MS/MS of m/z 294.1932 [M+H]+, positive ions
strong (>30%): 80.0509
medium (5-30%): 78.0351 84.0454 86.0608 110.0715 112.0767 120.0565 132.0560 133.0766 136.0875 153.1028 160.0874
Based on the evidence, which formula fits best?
C14H23N5O2
In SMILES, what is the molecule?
CCNC(=O)CN1CC(OC)CC1c1nc(C2CC2)n[nH]1
Any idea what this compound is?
2-[(2S,4R)-2-(3-cyclopropyl-1H-1,2,4-triazol-5-yl)-4-methoxypyrrolidin-1-yl]-N-ethylacetamide
Instrument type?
Bruker timsTOF Pro 2
Energy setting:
60 eV
Collision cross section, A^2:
173.0
